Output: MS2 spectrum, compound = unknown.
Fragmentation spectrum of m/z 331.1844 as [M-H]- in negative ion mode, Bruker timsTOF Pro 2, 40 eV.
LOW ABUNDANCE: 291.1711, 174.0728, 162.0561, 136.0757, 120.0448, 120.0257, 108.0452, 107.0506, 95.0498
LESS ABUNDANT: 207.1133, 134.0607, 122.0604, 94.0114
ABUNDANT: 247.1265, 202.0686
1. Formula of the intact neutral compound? C16H26F2N2O3
2. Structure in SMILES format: CN(C)C(=O)C1CCCC(NC(=O)C(F)(F)C2(O)CCCC2)C1
3. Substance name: 3-[2,2-difluoro-2-(1-hydroxycyclopentyl)acetamido]-N,N-dimethylcyclohexane-1-carboxamide
